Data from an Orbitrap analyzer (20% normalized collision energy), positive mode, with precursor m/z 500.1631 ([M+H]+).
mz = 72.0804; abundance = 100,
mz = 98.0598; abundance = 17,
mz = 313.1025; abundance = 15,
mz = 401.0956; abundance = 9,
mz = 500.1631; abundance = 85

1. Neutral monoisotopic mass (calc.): 499.1553
2. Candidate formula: C23H25F4N3O3S
3. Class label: Organic acids and derivatives > Carboxylic acids and derivatives > Amino acids, peptides, and analogues
4. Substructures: amide; secondary amine; sulfonamide; benzene ring; pyrrolidine; trifluoromethyl; aryl fluoride
5. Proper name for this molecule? PFI-2
6. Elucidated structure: O=C(C(Cc1cccc(C(F)(F)F)c1)NS(=O)(=O)c1cc(F)c2c(c1)CCNC2)N1CCCC1
